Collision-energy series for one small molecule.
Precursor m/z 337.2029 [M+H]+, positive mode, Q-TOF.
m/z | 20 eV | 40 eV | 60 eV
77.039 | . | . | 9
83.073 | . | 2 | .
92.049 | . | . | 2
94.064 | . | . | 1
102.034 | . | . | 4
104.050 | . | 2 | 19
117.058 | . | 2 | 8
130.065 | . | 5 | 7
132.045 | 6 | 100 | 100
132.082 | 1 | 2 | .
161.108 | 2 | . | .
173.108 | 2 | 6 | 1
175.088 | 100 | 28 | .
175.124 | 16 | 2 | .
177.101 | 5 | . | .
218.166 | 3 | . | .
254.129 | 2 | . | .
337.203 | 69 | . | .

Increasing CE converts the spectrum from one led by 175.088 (C10H11N2O+) to one led by 132.045 (C8H6NO+).
1. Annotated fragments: 175.124 C11H15N2+; 175.088 C10H11N2O+; 132.045 C8H6NO+; 104.050 C7H6N+
2. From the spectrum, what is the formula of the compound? C20H24N4O
3. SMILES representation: CN(Cc1nc2ccccc2o1)CC1CCN(C)C1c1cccnc1
